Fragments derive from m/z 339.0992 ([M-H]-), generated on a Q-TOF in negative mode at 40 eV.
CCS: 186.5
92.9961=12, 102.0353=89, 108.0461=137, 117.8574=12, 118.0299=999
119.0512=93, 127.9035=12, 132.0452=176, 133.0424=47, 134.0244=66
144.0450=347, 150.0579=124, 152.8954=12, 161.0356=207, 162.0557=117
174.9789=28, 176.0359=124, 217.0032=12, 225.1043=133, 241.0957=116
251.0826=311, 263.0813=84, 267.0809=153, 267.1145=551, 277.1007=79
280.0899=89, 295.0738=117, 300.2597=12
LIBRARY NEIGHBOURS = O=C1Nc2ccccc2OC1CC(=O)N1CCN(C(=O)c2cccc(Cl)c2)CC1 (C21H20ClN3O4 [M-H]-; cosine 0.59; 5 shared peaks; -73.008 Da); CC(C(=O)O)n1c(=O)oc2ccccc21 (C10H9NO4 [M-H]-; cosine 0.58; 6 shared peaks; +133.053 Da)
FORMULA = C18H16N2O5
GROUPS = carboxylic acid; amide; lactam; benzene ring
SMILES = CC1Oc2c(cccc2C(=O)NCc2cccc(C(=O)O)c2)NC1=O
